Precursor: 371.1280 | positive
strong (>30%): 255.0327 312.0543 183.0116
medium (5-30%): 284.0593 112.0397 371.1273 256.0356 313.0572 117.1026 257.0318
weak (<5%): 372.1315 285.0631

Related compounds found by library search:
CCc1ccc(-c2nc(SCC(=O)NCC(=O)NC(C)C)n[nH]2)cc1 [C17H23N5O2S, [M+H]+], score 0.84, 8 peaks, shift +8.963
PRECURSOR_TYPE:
[M+H]+
Formula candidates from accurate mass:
C15H28FO3PS2 (+1.5 ppm), C16H22N2O6S (+2.3 ppm), C10H22ClF3N4O5 (-6.4 ppm); 116 CHNOPSFCl formulas within 10 ppm
Give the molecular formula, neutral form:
C16H22N2O6S
Which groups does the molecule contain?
amide, sulfone, benzene ring
Structure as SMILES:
CC(C)NC(=O)CNC(=O)CCS(=O)(=O)c1ccc2c(c1)OCCO2
MS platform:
Bruker timsTOF Pro 2
Collision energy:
20 eV
Collision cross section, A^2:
189.6
